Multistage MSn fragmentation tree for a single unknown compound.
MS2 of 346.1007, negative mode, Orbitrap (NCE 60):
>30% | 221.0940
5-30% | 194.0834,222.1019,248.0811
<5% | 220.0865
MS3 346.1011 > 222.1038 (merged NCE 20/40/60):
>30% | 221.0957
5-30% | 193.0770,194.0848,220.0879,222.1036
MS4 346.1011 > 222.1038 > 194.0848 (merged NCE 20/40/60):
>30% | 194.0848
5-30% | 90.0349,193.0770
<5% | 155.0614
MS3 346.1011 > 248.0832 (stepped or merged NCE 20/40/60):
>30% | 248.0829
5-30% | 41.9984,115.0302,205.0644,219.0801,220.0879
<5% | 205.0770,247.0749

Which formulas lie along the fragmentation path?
C20H16N3OS- -(C6H4OS)-> C14H12N3- -(CH2N)-> C13H10N2-
C20H16N3OS- -(C5H6S)-> C15H10N3O-
1. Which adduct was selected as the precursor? [M-H]-
2. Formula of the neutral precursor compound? C20H17N3OS
3. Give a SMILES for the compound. Cc1ccc2nc(-c3ccc(NC(=O)Cc4cccs4)cc3)[nH]c2c1
